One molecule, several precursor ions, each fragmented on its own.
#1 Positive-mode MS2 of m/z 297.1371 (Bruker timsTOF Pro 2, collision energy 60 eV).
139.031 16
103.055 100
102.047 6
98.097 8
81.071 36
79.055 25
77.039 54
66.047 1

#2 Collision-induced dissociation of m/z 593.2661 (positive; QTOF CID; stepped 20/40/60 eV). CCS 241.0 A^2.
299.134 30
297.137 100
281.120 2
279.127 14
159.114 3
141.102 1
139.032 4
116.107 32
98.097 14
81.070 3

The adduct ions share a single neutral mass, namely 296.1298 from 297.1371 as [M+H]+; 296.1294 from 593.2661 as [2M+H]+.
Formula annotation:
C15H21ClN2O2
Formula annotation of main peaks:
from the [2M+H]+ precursor, 297.137 C15H22ClN2O2+; 279.127 C15H20ClN2O+; 139.032 C8H8Cl+; 116.107 C6H14NO+; 98.097 C6H12N+
What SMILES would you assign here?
CC(NC(=O)NCC1CCCC1O)c1ccccc1Cl
Identify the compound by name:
1-[(1R)-1-(2-chlorophenyl)ethyl]-3-{[(1R,2S)-2-hydroxycyclopentyl]methyl}urea
